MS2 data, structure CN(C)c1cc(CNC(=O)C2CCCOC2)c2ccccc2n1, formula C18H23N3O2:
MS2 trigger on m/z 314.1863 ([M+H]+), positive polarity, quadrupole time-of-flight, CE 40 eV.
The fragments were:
above 30% of base peak at m/z 185.108; 201.127; 202.134; 314.187.
5-30% at m/z 156.081; 170.084; 173.108; 200.119.
Ion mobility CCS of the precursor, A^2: 177.6
